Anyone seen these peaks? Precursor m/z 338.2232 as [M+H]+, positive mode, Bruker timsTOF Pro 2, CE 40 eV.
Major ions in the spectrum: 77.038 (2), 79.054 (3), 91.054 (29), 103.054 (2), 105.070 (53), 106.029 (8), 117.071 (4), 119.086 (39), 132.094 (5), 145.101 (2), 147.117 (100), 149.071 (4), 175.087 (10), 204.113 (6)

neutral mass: 337.2154
precursor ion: C21H28N3O+
fragments: 175.087 C10H11N2O+; 147.117 C11H15+; 119.086 C9H11+; 105.070 C8H9+; 91.054 C7H7+
diagnostic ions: 91.054 = benzyl/tropylium
formula: C21H27N3O
rdbe: 10
smiles: CC(C)c1ccc(CCN2CCN(C(=O)c3ccncc3)CC2)cc1
